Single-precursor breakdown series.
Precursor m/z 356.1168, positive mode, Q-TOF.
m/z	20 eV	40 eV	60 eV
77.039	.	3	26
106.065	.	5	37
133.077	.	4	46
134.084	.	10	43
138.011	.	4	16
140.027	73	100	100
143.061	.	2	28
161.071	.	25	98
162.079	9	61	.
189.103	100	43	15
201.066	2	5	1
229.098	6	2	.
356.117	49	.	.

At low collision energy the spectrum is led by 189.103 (C11H13N2O+); at high energy, 140.027 (C7H7ClN+) takes over.
Adduct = [M+H]+
Formula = C19H18ClN3O2
Smiles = c1cc(NC2CCN(c3ccccc3Cl)C2=O)cc2c1CCC(=O)N2
Name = 7-{[1-(2-chlorophenyl)-2-oxopyrrolidin-3-yl]amino}-1,2,3,4-tetrahydroquinolin-2-one
